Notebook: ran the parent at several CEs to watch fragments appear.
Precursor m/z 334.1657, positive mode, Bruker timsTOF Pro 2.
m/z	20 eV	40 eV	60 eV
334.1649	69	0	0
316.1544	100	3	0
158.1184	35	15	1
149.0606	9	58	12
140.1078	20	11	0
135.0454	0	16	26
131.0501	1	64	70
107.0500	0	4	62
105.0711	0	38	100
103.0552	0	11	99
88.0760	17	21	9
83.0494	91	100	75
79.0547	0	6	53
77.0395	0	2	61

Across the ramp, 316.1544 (C18H22NO4+) is the base peak at the low end and 105.0711 (C8H9+) at the high end.
{"adduct": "[M+H]+", "fragments": "316.1544 C18H22NO4+, 158.1184 C8H16NO2+, 149.0606 C9H9O2+, 140.1078 C8H14NO+, 135.0454 C8H7O2+, 131.0501 C9H7O+, 107.0500 C7H7O+, 105.0711 C8H9+", "formula": "C18H23NO5", "name": "4-(3-{7-methyl-2,6-dioxa-9-azaspiro[4.5]decan-9-yl}-3-oxopropyl)benzoic acid", "smiles": "CC1CN(C(=O)CCc2ccc(C(=O)O)cc2)CC2(CCOC2)O1"}
